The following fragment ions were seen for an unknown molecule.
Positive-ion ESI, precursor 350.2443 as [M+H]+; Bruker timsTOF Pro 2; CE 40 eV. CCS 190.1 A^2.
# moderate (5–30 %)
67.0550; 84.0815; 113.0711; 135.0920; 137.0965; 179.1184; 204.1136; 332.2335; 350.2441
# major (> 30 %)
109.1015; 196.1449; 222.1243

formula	C19H31N3O3
smiles	C1(C(C)C)OCCCC1C(=O)N1CCC(c2ccnn2CCO)CC1
